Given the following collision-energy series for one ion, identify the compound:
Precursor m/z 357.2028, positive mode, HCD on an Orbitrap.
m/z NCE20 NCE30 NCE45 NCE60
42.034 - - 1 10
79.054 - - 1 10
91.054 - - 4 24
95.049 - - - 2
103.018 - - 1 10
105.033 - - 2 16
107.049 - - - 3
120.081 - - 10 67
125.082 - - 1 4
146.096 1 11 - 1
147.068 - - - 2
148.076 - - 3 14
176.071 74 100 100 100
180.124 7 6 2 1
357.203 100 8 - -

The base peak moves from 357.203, C18H25N6O2+, at the lowest energy to 176.071, C10H10NO2+, at the highest.
adduct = [M+H]+
fragments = 176.071 C10H10NO2+; 148.076 C9H10NO+; 146.096 C10H12N+; 120.081 C8H10N+; 105.033 C7H5O+; 103.018 C7H3O+; 91.054 C7H7+; 79.054 C6H7+
formula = C18H24N6O2
smiles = c1cc(C(=O)N2CCC(c3nc(N)n(C)n3)CC2)ccc1C(=O)N(C)C
